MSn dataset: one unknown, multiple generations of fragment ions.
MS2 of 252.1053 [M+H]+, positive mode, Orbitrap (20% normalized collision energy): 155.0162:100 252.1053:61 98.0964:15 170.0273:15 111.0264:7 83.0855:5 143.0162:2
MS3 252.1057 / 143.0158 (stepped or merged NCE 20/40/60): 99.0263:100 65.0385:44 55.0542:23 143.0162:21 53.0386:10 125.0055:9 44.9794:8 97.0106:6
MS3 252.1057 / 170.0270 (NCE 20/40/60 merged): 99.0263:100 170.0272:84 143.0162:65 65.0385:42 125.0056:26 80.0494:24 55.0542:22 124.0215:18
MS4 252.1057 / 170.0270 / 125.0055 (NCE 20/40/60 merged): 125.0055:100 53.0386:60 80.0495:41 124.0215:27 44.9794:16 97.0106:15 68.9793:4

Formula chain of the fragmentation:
C13H18NO2S+, minus C7H11N gives C6H7O2S+
C13H18NO2S+, minus C6H10 gives C7H8NO2S+, minus CH3NO gives C6H5OS+
- Best-fit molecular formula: C13H17NO2S
- Please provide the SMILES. O=C(O)c1cc2c(s1)CN(C1CCCCC1)C2
